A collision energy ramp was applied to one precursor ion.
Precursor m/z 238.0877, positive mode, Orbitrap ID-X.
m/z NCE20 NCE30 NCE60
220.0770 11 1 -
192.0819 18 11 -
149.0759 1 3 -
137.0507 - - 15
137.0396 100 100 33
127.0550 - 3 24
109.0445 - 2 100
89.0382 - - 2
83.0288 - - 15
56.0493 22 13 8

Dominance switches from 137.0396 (C8H6FO+) to 109.0445 (C7H6F+) across the collision energy range.
Which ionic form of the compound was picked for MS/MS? [M+H]+
What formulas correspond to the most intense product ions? 220.0770 C12H11FNO2+; 192.0819 C11H11FNO+; 137.0396 C8H6FO+; 109.0445 C7H6F+; 56.0493 C3H6N+
Elemental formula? C12H12FNO3
What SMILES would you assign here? Cc1cc(F)cc(C(=O)NC2(C(=O)O)CC2)c1
